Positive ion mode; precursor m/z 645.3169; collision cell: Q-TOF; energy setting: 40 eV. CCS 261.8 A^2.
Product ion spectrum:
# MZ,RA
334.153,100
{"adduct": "[2M+Na]+", "formula": "C18H21N3O2", "fragments": "334.153 C18H21N3NaO2+"}
